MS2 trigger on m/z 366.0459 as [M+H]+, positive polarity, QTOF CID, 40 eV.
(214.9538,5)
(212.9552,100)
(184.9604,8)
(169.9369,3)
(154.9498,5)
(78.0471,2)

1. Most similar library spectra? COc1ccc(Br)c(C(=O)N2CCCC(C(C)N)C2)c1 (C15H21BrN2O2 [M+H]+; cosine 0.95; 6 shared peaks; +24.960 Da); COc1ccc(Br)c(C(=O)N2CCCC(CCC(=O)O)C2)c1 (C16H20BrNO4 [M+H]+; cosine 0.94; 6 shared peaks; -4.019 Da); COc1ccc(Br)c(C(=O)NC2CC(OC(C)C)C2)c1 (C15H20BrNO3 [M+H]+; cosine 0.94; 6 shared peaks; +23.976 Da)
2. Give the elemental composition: C15H16BrN3O3
3. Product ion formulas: 212.9552 C8H6BrO2+, 184.9604 C7H6BrO+, 154.9498 C6H4Br+
4. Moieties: amide; methoxy; benzene ring; piperidine; aryl bromide
5. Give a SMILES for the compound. COc1ccc(C(=O)N2CCCCC2c2ncon2)cc1Br
6. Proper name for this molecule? 1-(3-bromo-4-methoxybenzoyl)-2-(1,2,4-oxadiazol-3-yl)piperidine
